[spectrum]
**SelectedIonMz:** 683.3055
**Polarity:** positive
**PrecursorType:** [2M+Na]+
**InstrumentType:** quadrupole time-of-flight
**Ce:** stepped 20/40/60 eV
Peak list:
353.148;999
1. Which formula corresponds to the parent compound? C18H22N2O4
2. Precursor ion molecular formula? C36H44N4NaO8+
3. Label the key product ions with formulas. 353.148 C18H22N2NaO4+
